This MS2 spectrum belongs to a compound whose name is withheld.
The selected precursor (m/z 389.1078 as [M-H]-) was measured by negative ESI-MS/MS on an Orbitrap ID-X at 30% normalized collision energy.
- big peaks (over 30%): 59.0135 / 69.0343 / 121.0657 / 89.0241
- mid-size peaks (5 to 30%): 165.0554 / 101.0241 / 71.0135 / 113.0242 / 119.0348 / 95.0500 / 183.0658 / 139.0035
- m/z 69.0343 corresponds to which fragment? C4H5O-
- Molecular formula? C16H22O11
- Rings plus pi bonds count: 6
- To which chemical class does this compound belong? Prenol lipids / Terpene glycosides
- Which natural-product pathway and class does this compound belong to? Terpenoids > Monoterpenoids
- Which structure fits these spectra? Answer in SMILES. C=CC1C(OC2OC(CO)C(O)C(O)C2O)OC=C(C(=O)O)C1CC(=O)O
- What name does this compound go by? Secologanoside
- Occurrence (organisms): Sinoadina racemosa, Poraqueiba guianensis and others
